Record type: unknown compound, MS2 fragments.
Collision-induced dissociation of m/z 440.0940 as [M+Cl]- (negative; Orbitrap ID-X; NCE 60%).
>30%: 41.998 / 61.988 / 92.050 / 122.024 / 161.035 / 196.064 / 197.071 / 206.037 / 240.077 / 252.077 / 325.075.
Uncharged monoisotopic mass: 405.1244. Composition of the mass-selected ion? C23H20Cl2N3O2-. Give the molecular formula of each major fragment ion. 325.075 C18H14ClN2O2-, 92.050 C6H6N-, 41.998 CNO-. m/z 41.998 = CNO-. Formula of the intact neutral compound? C23H20ClN3O2. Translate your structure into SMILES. c1cc(C(=O)Nc2ccc(C(=O)NCC3(c4ccc(Cl)cc4)CC3)cc2)ccn1.
